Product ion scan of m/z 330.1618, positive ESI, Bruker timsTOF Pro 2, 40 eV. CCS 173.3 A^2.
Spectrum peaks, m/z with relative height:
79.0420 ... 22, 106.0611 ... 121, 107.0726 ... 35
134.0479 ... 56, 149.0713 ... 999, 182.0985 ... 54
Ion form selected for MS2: [M+H]+. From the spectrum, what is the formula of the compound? C18H20FN3O2. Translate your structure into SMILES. CC(NC(=O)N1CCOC(c2cccc(F)c2)C1)c1cccnc1. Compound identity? 2-(3-fluorophenyl)-N-[1-(pyridin-3-yl)ethyl]morpholine-4-carboxamide.
